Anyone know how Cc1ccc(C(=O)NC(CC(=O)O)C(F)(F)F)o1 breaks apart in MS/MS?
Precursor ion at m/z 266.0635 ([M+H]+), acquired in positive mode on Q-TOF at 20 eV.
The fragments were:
109.029,1000 <C6H5O2+>
127.040,73
248.054,80 <C10H9F3NO3+>
Collision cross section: 148.3
